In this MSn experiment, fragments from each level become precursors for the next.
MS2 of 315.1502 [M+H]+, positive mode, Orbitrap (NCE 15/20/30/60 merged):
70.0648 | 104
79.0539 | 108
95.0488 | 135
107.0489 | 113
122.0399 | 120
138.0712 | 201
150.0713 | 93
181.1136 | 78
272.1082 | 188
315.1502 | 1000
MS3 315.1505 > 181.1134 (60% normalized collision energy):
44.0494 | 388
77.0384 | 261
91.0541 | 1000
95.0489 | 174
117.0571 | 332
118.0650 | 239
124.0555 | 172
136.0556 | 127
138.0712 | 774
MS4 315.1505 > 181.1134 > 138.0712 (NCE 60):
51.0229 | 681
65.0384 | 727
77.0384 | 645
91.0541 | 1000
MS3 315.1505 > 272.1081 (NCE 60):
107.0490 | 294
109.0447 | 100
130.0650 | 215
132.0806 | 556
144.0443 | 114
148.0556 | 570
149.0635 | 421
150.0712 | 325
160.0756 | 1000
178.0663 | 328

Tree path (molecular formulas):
C18H20FN2O2+ -(C8H6O2)-> C10H14FN2+ -(C2H5N)-> C8H9FN+
C18H20FN2O2+ -(C2H5N)-> C16H15FNO2+
Which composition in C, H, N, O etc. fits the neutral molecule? C18H19FN2O2. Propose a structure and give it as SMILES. C(=O)(COc1ccccc1)N1CCN(c2ccccc2F)CC1.
